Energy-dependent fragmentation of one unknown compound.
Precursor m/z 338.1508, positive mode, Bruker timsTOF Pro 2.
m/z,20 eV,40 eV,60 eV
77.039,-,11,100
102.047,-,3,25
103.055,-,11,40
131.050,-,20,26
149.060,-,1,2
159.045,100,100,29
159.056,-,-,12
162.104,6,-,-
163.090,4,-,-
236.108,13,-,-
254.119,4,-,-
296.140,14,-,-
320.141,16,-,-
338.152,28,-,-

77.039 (C6H5+) becomes the base peak at high energy, while 159.045 (C10H7O2+) holds that role at low energy.
1. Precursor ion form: [M+H]+
2. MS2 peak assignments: 320.141 C19H18N3O2+; 296.140 C17H18N3O2+; 236.108 C16H14NO+; 159.056 C9H7N2O+; 159.045 C10H7O2+; 131.050 C9H7O+; 103.055 C8H7+; 102.047 C8H6+
3. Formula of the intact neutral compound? C19H19N3O3
4. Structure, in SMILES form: Cc1nnc(C23CCC2CCN3C(=O)c2cccc(C#CCO)c2)o1
